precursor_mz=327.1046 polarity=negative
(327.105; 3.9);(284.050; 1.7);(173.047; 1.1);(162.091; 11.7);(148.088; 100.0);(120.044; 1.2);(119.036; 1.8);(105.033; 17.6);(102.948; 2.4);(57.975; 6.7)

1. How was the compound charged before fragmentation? [M-H]-
2. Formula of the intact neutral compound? C15H16N6OS
3. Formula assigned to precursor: C15H15N6OS-
4. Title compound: 6-(3-isobutyl-1H-pyrazol-5-yl)-3-(2-methyl-3-furyl)[1,2,4]triazolo[3,4-b][1,3,4]thiadiazole
5. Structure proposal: Cc1occc1-c1nnc2sc(-c3cc(CC(C)C)[nH]n3)nn12
6. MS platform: Orbitrap ID-X
7. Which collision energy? NCE 45%
